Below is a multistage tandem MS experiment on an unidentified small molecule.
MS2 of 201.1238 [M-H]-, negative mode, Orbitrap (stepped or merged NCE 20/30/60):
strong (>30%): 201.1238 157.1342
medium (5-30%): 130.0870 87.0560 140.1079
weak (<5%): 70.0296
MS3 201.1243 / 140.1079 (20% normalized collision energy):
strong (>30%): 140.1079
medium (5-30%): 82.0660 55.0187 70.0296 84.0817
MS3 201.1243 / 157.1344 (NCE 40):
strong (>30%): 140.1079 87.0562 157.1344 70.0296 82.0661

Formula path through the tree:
C9H17N2O3-, minus CH3NO2 gives C8H14NO-
C9H17N2O3-, minus CO2 gives C8H17N2O-
{"formula": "C9H18N2O3", "class": "Organic acids and derivatives > Carboxylic acids and derivatives > Amino acids, peptides, and analogues", "np_class": "Amino acids and Peptides / Small peptides / Dipeptides", "name": "l-alanyl-l-leucine", "smiles": "CC(C)CC(NC(=O)C(C)N)C(=O)O", "reported_from": "Streptomyces chrestomyceticus, Panax ginseng"}
